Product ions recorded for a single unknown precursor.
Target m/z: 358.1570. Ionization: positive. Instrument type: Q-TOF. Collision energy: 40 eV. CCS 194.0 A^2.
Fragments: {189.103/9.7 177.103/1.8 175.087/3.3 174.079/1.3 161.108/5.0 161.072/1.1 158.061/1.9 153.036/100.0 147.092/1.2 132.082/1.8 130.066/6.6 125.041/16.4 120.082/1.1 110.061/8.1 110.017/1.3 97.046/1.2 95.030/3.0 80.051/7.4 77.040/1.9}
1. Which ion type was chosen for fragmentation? [M+H]+
2. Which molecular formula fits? C19H20FN3O3
3. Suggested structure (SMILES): COc1cc(C(=O)NCC2CC(=O)N(C)C2c2ccncc2)ccc1F
